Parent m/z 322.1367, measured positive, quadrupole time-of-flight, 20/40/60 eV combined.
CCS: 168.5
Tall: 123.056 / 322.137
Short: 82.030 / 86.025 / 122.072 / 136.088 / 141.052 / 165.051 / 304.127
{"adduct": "[M+H]+", "candidate_formulas": "C18H21ClFNO (-0.5 ppm), C16H17F2N3O2 (+1.7 ppm), C12H24N3O3PS (+5.7 ppm), C10H20ClN7O3 (-6.8 ppm); 42 CHNOPSFCl formulas within 10 ppm", "formula": "C16H17F2N3O2", "precursor_ion": "C16H18F2N3O2+", "name": "5-(2,5-difluorophenyl)-1-(1,3-dimethyl-1H-pyrazole-4-carbonyl)pyrrolidin-3-ol", "smiles": "Cc1nn(C)cc1C(=O)N1CC(O)CC1c1cc(F)ccc1F"}
